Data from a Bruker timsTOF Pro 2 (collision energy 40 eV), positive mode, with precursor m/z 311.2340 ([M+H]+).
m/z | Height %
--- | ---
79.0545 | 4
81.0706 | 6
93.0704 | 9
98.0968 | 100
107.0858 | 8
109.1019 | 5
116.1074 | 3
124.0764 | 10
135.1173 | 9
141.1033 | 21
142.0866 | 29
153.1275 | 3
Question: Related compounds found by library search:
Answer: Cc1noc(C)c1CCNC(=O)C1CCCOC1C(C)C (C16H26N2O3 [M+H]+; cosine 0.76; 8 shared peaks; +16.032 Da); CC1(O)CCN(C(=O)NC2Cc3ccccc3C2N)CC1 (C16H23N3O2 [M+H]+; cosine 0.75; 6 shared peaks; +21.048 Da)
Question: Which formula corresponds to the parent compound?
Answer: C17H30N2O3
Question: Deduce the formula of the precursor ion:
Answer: C17H31N2O3+
Question: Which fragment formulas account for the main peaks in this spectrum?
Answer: 142.0866 C7H12NO2+; 141.1033 C7H13N2O+; 124.0764 C7H10NO+; 98.0968 C6H12N+; 93.0704 C7H9+
Question: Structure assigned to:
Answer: 3-hydroxy-3-methyl-N-{1-oxaspiro[5.5]undecan-4-yl}piperidine-1-carboxamide
Question: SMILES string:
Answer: CC1(O)CCCN(C(=O)NC2CCOC3(CCCCC3)C2)C1
